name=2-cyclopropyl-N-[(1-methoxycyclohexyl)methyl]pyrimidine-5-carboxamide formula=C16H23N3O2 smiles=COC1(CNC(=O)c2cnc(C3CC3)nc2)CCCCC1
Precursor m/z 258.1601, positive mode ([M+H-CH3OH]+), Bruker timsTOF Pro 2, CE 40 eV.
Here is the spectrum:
abundant, >30% at m/z 95.086; 119.061; 147.056.
less abundant, 5-30% at m/z 92.050; 93.044; 164.082.
low abundance, <5% at m/z 67.055; 97.041; 118.053; 121.077.
